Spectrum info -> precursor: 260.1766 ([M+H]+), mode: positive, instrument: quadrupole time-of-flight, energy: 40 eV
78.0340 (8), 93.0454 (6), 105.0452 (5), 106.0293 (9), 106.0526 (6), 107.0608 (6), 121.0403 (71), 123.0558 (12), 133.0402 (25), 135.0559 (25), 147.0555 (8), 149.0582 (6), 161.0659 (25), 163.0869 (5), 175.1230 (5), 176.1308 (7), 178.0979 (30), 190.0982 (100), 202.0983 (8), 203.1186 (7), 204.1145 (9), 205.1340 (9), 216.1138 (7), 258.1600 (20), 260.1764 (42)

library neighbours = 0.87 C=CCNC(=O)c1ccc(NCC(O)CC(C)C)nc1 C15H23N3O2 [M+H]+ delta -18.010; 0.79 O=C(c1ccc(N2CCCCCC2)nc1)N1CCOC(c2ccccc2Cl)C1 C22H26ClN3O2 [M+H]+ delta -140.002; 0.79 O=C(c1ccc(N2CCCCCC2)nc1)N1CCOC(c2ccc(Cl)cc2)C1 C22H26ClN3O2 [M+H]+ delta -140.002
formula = C15H21N3O
precursor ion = C15H22N3O+
smiles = c1cc(N2CCCCCC2)ncc1C(=O)NCC=C
